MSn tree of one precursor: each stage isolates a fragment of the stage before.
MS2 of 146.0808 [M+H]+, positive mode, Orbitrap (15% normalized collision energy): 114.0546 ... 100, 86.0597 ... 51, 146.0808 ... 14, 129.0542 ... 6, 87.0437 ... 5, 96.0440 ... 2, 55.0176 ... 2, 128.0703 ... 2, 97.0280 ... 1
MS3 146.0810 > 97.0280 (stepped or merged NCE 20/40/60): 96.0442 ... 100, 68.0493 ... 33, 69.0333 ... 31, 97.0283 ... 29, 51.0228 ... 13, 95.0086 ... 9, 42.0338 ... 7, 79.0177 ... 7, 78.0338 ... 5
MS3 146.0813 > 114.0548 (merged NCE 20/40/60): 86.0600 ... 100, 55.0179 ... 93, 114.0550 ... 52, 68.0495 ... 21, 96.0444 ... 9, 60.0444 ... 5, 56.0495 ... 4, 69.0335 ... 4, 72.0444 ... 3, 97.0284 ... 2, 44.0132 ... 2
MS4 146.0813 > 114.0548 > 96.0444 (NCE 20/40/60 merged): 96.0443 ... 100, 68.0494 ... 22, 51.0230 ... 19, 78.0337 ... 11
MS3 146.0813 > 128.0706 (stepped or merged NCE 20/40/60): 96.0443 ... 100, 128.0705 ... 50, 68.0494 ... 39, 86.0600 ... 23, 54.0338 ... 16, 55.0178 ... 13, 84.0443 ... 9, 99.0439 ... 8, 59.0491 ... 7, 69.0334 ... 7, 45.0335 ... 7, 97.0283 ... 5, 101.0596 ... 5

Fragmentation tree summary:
C6H12NO3+ -(CH7NO)-> C5H5O2+
C6H12NO3+ -(CH4O)-> C5H8NO2+ -(H2O)-> C5H6NO+
C6H12NO3+ -(H2O)-> C6H10NO2+
1. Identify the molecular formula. C6H11NO3
2. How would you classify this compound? Organic acids and derivatives > Carboxylic acids and derivatives > Amino acids, peptides, and analogues
3. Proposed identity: Methyl aminolevulinate
4. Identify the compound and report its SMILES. COC(=O)CCC(=O)CN
